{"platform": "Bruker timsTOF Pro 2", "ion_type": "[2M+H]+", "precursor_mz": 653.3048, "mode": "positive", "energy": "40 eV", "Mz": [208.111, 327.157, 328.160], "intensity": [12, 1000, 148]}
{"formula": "C16H18N6O2", "fragments": "327.157 C16H19N6O2+", "rdbe": "11", "smiles": "Cn1c(N2CCC(Nc3ccc(C#N)nc3)C2)cc(=O)n(C)c1=O"}
